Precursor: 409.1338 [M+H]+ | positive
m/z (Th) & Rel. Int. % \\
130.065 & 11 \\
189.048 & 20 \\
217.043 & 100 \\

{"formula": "C21H20N4O3S", "fragments": "217.043 C11H9N2OS+, 189.048 C10H9N2S+", "smiles": "CCOc1ccc(-c2noc(CSc3nccn3-c3ccccc3)n2)cc1OC", "instrument": "Orbitrap ID-X", "collision_energy": "30% (normalized)"}
